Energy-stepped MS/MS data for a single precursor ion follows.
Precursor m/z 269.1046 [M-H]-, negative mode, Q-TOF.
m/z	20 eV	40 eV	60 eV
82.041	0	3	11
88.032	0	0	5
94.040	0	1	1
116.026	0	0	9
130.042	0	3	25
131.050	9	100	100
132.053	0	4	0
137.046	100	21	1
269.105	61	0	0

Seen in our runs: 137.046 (C5H5N4O-) tops the low-energy scan, 131.050 (C9H7O-) tops the high-energy scan.
1. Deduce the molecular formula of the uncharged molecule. C14H14N4O2
2. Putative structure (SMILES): n1c[nH]c(CCNC(=O)c2cc3cc(C)ccc3o2)n1
3. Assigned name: 5-methyl-N-[2-(4H-1,2,4-triazol-3-yl)ethyl]-1-benzofuran-2-carboxamide
